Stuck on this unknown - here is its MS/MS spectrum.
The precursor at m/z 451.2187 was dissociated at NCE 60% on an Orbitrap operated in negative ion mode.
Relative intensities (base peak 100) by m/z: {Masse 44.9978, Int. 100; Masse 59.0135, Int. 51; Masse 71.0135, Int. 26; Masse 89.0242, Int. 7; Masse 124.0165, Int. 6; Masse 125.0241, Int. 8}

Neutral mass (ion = [M+HCOO]-): 451.2187 - 44.9982 = 406.2205 Da.
5 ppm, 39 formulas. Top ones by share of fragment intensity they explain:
C19H34O9 +0.5 ppm, 100%
C20H38O4S2 -1.6 ppm, 100%
C20H30N4O5 -2.8 ppm, 100%
Coverage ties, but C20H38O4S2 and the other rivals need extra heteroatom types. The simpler C19H34O9 is right (+0.5 ppm; RDBE 3).
Explained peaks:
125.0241 C6H5O3-, loss of C14H30O8
124.0165 C6H4O3-, loss of C14H31O8
89.0242 C3H5O3-, loss of C17H30O8
71.0135 C3H3O2-, loss of C17H32O9
59.0135 C2H3O2-, loss of C18H32O9; acetate or sugar cross-ring ion
44.9978 CHO2-, loss of C19H34O9
Fragment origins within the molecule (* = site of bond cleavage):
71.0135 *C(O)C(*)CO
Everything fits CC(O)C=CC1(O)C(C)C(OC2OC(CO)C(O)C(O)C2O)C(O)CC1(C)C, a C19H34O9 molecule.
Other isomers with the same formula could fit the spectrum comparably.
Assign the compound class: Prenol lipids / Terpene glycosides
Source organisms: Annona muricata
